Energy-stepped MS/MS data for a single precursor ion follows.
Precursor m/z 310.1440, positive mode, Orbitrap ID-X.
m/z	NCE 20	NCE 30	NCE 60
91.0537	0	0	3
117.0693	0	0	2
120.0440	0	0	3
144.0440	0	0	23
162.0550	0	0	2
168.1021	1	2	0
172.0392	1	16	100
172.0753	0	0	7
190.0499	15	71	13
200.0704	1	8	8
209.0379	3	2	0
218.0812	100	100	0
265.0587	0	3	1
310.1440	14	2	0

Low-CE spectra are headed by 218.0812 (C12H12NO3+); high-CE spectra are headed by 172.0392 (C10H6NO2+).
- Precursor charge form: [M+H]+
- From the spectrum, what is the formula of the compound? C19H19NO3
- Resolved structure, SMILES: CCOc1ccccc1N1C(=O)C2C3C=CC(C4CC34)C2C1=O
